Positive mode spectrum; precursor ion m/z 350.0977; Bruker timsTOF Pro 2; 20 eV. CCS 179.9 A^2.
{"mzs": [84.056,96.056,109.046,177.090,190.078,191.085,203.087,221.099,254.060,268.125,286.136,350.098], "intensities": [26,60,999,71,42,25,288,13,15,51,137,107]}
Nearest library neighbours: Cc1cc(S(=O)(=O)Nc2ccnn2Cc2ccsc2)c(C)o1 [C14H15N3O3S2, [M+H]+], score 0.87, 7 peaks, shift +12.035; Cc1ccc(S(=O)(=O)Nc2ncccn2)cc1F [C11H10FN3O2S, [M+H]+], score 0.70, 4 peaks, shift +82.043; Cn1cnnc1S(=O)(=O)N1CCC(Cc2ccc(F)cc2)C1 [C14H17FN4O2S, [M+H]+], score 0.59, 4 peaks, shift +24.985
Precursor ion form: [M+H]+
Possible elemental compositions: C10H22Cl2FN5OS (-0.5 ppm), C16H16FN3O3S (+2.2 ppm), C12H15F3N5O2P (-3.2 ppm); 99 CHNOPSFCl formulas within 10 ppm
Determine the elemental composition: C16H16FN3O3S
Which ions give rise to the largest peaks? 190.078 C10H9FN3+; 109.046 C7H6F+
For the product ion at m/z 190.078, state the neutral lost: C6H8O3S
What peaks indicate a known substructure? 109.046 = fluorobenzyl
Please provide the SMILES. Cc1cc(S(=O)(=O)Nc2ccnn2Cc2ccc(F)cc2)c(C)o1
